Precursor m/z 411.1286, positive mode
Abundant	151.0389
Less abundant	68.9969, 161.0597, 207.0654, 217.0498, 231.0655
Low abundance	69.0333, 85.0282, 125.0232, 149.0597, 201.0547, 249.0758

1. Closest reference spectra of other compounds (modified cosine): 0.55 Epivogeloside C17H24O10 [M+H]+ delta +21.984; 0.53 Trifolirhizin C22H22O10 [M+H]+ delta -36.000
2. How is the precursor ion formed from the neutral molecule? [M+H]+
3. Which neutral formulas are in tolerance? C19H22O10 (+0.1 ppm), C10H24F2N6O5S2 (-1.1 ppm), C14H22ClF2N6O2P (+3.6 ppm); 102 CHNOPSFCl formulas within 5 ppm
4. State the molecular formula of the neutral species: C19H22O10
5. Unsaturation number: 9
6. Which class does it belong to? Organooxygen compounds / Carbohydrates and carbohydrate conjugates
7. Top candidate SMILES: c1(OC2OC(CO)C(O)C(O)C2O)cc(O)cc(C)c1-c1cc(OC)cc(=O)o1
8. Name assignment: Aloenin
9. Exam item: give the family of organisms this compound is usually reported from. Asphodelaceae
10. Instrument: Orbitrap ID-X
11. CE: NCE 60%
